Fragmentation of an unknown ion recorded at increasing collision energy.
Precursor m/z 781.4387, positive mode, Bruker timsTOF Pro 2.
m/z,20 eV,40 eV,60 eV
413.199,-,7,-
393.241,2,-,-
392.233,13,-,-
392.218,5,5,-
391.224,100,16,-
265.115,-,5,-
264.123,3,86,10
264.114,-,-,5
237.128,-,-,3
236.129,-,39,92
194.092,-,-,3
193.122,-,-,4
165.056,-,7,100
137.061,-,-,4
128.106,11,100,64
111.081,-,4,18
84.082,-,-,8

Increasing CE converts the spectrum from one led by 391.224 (C21H31N2O5+) to one led by 165.056 (C9H9O3+).
ADDUCT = [2M+H]+
FRAGMENTS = 391.224 C21H31N2O5+, 264.123 C14H18NO4+, 236.129 C13H18NO3+, 165.056 C9H9O3+, 128.106 C7H14NO+, 111.081 C7H11O+
FORMULA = C21H30N2O5
SMILES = COc1cc(OC)cc(C(=O)NC(C(=O)NC2CC3OCCCC23)C(C)C)c1
